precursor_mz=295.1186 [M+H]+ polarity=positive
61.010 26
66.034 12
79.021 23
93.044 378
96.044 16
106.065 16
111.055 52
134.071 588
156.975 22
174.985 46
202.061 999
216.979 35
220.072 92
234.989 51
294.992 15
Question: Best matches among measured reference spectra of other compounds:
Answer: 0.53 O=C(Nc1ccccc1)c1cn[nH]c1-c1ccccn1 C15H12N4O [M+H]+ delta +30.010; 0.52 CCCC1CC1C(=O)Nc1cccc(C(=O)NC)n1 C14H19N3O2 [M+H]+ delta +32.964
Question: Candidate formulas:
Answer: C16H14N4O2 (-1.2 ppm), C9H19F4N2O2P (-2.4 ppm), C13H20F2O3S (+4.1 ppm), C10H20Cl2N6 (-4.5 ppm); 18 CHNOPSFCl formulas within 5 ppm
Question: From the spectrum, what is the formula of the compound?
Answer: C16H14N4O2
Question: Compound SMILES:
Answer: Cc1[nH]n(-c2ccccn2)c(=O)c1C(=O)Nc1ccccc1
Question: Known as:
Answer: DMT1 blocker 1
Question: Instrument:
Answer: Orbitrap ID-X
Question: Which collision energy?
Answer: NCE 15/20/60 merged
